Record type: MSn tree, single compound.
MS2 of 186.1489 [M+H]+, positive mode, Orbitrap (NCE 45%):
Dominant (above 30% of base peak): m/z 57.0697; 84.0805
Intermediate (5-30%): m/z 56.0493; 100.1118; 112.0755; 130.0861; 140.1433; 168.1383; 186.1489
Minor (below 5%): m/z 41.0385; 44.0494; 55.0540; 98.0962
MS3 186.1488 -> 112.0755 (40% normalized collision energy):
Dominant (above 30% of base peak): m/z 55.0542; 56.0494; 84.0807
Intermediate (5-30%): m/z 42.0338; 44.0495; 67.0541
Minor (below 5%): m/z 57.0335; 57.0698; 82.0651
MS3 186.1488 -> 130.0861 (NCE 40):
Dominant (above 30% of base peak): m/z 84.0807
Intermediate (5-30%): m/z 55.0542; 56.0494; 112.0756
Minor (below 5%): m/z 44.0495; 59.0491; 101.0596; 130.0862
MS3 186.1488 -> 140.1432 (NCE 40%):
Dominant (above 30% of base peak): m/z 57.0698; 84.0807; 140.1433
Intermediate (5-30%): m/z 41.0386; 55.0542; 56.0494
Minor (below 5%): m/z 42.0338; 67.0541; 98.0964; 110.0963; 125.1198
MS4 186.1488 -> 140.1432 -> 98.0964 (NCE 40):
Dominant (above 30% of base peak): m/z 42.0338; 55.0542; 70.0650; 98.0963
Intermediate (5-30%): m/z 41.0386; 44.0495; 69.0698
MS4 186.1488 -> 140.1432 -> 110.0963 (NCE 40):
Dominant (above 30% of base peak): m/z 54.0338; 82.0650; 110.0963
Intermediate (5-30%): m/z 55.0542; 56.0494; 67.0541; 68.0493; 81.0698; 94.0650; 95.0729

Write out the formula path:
C10H20NO2+ -(C4H10O)-> C6H10NO+
C10H20NO2+ -(C4H8)-> C6H12NO2+
C10H20NO2+ -(CH2O2)-> C9H18N+ -(C3H6)-> C6H12N+
C10H20NO2+ -(CH2O2)-> C9H18N+ -(C2H6)-> C7H12N+
Question: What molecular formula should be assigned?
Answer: C10H19NO2
Question: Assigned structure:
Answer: CC(C)CN1CCCC(C(=O)O)C1
